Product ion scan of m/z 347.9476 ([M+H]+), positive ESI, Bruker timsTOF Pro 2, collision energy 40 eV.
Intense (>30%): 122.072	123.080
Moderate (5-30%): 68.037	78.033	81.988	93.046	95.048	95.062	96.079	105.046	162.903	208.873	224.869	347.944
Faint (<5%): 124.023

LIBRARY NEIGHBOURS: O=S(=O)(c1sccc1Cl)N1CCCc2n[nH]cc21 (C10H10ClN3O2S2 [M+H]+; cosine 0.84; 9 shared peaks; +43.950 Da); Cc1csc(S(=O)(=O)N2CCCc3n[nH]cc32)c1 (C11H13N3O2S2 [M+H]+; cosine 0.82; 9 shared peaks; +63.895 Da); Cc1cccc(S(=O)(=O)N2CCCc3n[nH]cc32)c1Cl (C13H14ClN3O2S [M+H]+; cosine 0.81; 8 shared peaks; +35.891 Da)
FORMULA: C10H10BrN3O2S2
RDBE: 7
GROUPS: sulfonamide; thiophene; pyrazole; aryl bromide
SMILES: O=S(=O)(c1sccc1Br)N1CCCc2n[nH]cc21
